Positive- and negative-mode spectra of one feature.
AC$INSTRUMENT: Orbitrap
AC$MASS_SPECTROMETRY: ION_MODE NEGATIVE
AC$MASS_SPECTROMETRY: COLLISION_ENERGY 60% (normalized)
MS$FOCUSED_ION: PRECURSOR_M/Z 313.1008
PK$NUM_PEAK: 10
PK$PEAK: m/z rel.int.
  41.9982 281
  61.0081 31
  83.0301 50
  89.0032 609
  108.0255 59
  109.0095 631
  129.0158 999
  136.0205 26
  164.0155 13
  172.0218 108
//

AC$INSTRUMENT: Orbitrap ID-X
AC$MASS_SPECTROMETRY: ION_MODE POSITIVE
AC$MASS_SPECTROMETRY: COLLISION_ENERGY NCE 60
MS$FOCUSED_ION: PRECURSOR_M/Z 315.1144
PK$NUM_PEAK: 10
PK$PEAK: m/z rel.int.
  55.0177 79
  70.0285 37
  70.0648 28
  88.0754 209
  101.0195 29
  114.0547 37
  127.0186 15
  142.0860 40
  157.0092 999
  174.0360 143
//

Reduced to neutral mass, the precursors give 314.1081 from 313.1008 as [M-H]-; 314.1071 from 315.1144 as [M+H]+.
- Which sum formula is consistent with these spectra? C14H16F2N2O4
- Key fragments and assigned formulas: from the [M-H]- precursor, 172.0218 C7H4F2NO2-, 129.0158 C6H3F2O-, 109.0095 C6H2FO-, 89.0032 C6HO-, 41.9982 CNO-
- Putative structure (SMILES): c1(O)ccc(F)c(C(=O)NCCC(=O)N2CCOCC2)c1F
